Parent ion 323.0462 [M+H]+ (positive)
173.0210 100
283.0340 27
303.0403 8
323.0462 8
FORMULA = C15H9F3N2OS
NEUTRAL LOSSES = FH (hydrogen fluoride) to 303.0403
SMILES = O=C(Nc1nc2ccccc2s1)c1ccccc1C(F)(F)F
NAME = N-(1,3-benzothiazol-2-yl)-2-(trifluoromethyl)benzamide
INSTRUMENT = Orbitrap ID-X
COLLISION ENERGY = NCE 30%
